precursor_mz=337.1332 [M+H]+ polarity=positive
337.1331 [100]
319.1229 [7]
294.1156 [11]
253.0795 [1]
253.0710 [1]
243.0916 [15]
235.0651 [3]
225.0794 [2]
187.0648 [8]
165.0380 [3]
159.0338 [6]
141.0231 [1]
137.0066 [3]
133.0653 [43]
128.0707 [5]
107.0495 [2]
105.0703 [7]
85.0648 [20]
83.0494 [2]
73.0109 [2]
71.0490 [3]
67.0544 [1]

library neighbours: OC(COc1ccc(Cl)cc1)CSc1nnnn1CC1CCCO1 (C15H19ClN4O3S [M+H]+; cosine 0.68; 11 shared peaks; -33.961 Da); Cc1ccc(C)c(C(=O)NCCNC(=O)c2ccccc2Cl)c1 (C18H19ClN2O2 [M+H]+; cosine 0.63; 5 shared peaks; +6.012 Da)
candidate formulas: C15H20N4O3S (+0.9 ppm), C10H23F3N4OS2 (-1.8 ppm), C9H23Cl2FN6O2 (+4.7 ppm), C14H24O7S (+4.9 ppm), C16H21N2O4P (+6.0 ppm); 64 CHNOPSFCl formulas within 10 ppm
formula: C15H20N4O3S
precursor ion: C15H21N4O3S+
fragments: 243.0916 C9H15N4O2S+, 187.0648 C6H11N4OS+, 133.0653 C9H9O+, 105.0703 C8H9+, 85.0648 C5H9O+
rdbe: 8
smiles: C(Oc1ccccc1)C(O)CSc1nnnn1CC1CCCO1
instrument: Bruker timsTOF Pro 2
collision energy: 20 eV
ccs: 179.7
